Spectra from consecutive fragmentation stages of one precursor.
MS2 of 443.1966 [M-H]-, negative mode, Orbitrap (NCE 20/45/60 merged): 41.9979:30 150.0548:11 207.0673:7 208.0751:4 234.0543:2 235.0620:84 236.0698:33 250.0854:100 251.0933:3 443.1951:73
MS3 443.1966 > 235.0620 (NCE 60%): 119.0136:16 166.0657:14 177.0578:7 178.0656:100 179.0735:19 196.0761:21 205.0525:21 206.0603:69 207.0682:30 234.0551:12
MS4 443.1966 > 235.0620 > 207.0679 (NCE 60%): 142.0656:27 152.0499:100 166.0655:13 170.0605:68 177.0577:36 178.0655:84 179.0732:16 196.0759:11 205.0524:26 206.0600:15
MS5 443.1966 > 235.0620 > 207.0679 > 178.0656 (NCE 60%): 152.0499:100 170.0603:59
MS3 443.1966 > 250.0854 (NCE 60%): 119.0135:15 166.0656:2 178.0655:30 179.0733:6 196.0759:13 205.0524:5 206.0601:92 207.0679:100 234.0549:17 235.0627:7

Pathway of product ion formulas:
C27H27N2O4- -(C11H15NO2)-> C16H12NO2-
{"formula": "C27H28N2O4", "smiles": "CCOc1ccc(C(CNC(=O)c2ccccc2OC)c2c[nH]c3ccccc23)cc1OC"}
